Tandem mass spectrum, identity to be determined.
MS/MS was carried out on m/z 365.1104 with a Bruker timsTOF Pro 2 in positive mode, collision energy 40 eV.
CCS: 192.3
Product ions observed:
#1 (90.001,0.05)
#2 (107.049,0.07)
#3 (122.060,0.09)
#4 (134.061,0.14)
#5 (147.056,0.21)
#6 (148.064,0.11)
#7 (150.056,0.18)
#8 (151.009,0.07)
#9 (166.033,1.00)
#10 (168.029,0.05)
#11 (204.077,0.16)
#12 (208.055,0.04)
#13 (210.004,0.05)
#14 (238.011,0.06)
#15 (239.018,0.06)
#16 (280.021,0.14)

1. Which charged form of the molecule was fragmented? [M+H]+
2. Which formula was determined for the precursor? C16H21N4O2S2+
3. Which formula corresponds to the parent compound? C16H20N4O2S2
4. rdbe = 9
5. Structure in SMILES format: COc1ccccc1Nc1nnc(SCC(=O)NC2CCCC2)s1
6. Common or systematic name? N-cyclopentyl-2-({5-[(2-methoxyphenyl)amino]-1,3,4-thiadiazol-2-yl}sulfanyl)acetamide
